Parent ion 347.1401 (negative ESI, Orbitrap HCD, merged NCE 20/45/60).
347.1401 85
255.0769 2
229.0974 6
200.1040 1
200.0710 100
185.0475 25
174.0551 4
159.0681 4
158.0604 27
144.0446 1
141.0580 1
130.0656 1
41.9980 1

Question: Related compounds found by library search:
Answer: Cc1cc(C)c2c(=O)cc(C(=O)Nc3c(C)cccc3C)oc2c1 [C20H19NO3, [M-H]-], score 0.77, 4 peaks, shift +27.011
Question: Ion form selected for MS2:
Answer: [M-H]-
Question: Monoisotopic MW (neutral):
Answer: 348.1474
Question: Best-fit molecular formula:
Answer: C21H20N2O3
Question: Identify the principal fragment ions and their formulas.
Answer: 229.0974 C13H13N2O2-, 200.0710 C12H10NO2-, 185.0475 C11H7NO2-, 174.0551 C10H8NO2-, 159.0681 C10H9NO-, 158.0604 C10H8NO-
Question: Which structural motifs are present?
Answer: ester; amide; methoxy; benzene ring; indole
Question: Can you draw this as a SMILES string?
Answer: COC(=O)c1ccc2[nH]c3c(c2c1)CCN(C(=O)Cc1ccccc1)C3
